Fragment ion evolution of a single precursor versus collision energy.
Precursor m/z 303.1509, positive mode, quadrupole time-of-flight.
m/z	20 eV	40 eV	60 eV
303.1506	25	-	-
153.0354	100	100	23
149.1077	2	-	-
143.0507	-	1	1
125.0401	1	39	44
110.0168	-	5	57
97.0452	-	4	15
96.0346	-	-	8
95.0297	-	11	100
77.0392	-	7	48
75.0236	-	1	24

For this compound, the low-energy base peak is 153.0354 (C8H6FO2+) and the high-energy base peak is 95.0297 (C6H4F+).
- Precursor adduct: [M+H]+
- Top-ranked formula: C17H19FN2O2
- Enter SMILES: COc1cc(C(=O)N(C)c2ccccc2N(C)C)ccc1F
